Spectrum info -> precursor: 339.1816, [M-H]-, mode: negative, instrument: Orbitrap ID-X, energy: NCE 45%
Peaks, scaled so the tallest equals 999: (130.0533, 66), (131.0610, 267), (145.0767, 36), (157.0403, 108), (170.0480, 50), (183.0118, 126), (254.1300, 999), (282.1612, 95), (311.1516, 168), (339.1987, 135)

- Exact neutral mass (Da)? 340.1899
- Formulas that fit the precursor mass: C16H30F2O3S (+1.5 ppm), C12H29FN6S2 (+2.8 ppm), C19H24N4O2 (-3.1 ppm); 19 CHNOPSFCl formulas within 5 ppm
- What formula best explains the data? C19H24N4O2
- Unsaturation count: 10
- Compound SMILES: CNC(=O)c1cc2cc(NC(=O)C3CCN(C4CC4)CC3)ccc2[nH]1
